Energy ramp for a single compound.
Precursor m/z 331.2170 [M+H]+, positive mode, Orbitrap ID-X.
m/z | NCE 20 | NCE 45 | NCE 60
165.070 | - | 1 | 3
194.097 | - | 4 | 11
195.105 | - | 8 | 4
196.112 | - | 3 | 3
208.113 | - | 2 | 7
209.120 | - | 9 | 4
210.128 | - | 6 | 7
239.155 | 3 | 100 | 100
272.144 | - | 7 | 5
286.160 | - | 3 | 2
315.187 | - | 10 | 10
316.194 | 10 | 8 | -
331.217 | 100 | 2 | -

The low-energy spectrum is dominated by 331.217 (C23H27N2+), the high-energy spectrum by 239.155 (C16H19N2+).
Question: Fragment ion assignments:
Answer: 239.155 C16H19N2+, 194.097 C14H12N+
Question: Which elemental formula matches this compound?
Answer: C23H26N2
Question: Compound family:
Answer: Benzenoids / Triphenyl compounds
Question: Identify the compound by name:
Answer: Leucomalachite green
Question: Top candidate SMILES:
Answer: c1cc(C(c2ccccc2)c2ccc(N(C)C)cc2)ccc1N(C)C
